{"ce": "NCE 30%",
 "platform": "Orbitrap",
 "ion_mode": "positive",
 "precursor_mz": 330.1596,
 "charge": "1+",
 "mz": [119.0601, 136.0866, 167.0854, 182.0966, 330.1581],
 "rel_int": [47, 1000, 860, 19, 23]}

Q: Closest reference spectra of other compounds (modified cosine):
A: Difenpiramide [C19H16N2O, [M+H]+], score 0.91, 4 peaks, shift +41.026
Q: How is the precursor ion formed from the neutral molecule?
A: [M+H]+
Q: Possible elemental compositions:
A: C13H29ClNO4P (+0.2 ppm), C21H19N3O (-1.5 ppm), C8H24ClN9OS (+3.1 ppm), C10H21F2N5O5 (+3.8 ppm), C11H28N3O4PS (-4.5 ppm); 20 CHNOPSFCl formulas within 5 ppm
Q: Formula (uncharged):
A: C21H19N3O
Q: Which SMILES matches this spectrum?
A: CC(=NNC(=O)C(c1ccccc1)c1ccccc1)c1ccccn1
